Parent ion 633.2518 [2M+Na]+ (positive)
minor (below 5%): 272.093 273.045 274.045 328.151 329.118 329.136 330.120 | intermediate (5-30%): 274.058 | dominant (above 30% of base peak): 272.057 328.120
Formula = C14H19N5OS
Precursor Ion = C28H38N10NaO2S2+
Fragments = 328.120 C14H19N5NaOS+, 272.057 C10H11N5NaOS+
Groups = amide; pyrazole
Smiles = C1CC1c1nnc(NC(=O)c2cnn(C(C)(C)C)c2C)s1
Instrument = Bruker timsTOF Pro 2
Collision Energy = 60 eV
Ccs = 268.9
